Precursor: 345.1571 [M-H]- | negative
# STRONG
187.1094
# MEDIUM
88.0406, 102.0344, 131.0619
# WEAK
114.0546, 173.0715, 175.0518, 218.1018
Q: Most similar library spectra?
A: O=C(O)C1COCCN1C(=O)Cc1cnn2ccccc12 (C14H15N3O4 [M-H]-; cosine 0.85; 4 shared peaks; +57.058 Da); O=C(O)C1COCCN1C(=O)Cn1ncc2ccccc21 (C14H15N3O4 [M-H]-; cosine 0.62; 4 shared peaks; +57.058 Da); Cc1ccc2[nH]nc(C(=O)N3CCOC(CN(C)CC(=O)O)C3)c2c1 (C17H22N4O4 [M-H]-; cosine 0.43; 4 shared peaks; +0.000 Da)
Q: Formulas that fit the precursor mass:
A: C17H22N4O4 (+0.8 ppm), C10H22N10O2S (-1.2 ppm), C15H21F3N4O2 (+7.8 ppm); 54 CHNOPSFCl formulas within 10 ppm
Q: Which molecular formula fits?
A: C17H22N4O4
Q: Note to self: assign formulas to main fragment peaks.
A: 187.1094 C8H15N2O3-; 131.0619 C8H7N2-; 88.0406 C3H6NO2-
Q: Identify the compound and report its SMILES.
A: CN(CC(=O)O)CC1CN(C(=O)Cn2ncc3ccccc32)CCO1
Q: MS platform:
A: Bruker timsTOF Pro 2
Q: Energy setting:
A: 40 eV
Q: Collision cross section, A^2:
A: 180.9
